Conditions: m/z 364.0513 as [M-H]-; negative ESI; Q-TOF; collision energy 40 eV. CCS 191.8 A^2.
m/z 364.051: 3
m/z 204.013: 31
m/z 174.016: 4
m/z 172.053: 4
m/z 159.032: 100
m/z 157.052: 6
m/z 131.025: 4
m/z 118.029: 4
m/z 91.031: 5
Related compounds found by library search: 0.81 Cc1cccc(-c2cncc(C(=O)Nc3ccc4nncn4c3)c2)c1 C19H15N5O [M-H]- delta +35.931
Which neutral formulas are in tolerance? C17H11N5O3S (+0.9 ppm), C13H19NO7S2 (-4.7 ppm), C14H15N5O3S2 (-8.4 ppm); 132 CHNOPSFCl formulas within 10 ppm
Predicted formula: C17H11N5O3S
Which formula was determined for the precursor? C17H10N5O3S-
Write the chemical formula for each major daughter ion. 204.013 C10H6NO2S-, 159.032 C7H3N4O-
Anyone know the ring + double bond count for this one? 15
Molecular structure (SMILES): O=C(Nc1ccc2nncn2c1)c1csc(-c2ccc3c(c2)OCO3)n1
